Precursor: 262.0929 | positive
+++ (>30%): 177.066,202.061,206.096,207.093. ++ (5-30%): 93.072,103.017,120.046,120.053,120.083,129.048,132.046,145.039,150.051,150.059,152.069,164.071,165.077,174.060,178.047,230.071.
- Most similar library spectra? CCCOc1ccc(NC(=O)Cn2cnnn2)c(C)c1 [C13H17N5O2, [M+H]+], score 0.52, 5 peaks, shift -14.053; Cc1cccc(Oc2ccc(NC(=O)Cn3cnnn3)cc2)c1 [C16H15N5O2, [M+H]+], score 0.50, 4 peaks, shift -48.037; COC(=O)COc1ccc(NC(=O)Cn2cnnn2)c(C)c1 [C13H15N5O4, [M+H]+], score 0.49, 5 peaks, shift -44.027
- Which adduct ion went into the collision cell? [M+H]+
- Neutral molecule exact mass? 261.0862
- Molecular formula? C11H11N5O3
- Peak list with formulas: 164.071 C9H10NO2+, 152.069 C8H10NO2+, 132.046 C8H6NO+, 103.017 C7H3O+
- Enter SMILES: n1cn(CC(=O)Nc2ccc(C(=O)OC)cc2)nn1
- Instrument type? Bruker timsTOF Pro 2
- Energy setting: 20 eV
- CCS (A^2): 168.3
